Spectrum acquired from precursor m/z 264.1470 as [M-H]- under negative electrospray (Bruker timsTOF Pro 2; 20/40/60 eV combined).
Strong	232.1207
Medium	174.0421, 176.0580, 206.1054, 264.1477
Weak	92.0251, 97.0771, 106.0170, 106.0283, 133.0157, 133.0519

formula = C12H19N5O2
smiles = COCCN(CC(C)C)c1nc(=O)c2cn[nH]c2[nH]1
